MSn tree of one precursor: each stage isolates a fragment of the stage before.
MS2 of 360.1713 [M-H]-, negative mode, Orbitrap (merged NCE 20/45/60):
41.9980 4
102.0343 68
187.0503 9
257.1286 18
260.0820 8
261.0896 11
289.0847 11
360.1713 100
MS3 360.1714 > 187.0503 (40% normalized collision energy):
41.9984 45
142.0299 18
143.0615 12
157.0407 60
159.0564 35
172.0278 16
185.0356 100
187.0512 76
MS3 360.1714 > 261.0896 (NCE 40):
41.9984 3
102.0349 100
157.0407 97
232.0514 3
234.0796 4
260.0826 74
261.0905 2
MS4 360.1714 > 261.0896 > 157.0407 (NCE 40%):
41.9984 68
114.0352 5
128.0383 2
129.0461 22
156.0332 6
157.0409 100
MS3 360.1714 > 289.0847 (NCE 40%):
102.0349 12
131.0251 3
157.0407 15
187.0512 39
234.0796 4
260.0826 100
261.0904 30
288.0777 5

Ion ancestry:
C22H22N3O2- -(C12H15N)-> C10H7N2O2-
C22H22N3O2- -(C6H11O)-> C16H11N3O- -(C7H6N)-> C9H5N2O-
C22H22N3O2- -(C5H11)-> C17H11N3O2-
FORMULA	C22H23N3O2
SMILES	CC(C)CCN1C(=O)CCc2cc(NC(=O)c3ccc(C#N)cc3)ccc21
